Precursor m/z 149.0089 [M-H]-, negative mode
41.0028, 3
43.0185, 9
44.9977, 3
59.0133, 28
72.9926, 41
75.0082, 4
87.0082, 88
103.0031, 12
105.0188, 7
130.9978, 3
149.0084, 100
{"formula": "C4H6O6", "fragments": "103.0031 C3H3O4-; 87.0082 C3H3O3-; 72.9926 C2HO3-; 59.0133 C2H3O2-; 43.0185 C2H3O-", "rdbe": "2", "np_class": "Fatty acids > Fatty Acids and Conjugates", "smiles": "OC(C(=O)O)C(O)C(=O)O", "name": "Tartaric acid", "reported_from": "Punica granatum, Vitis vinifera, Tamarindus indica and 3 more", "instrument": "Orbitrap ID-X", "collision_energy": "NCE 20"}
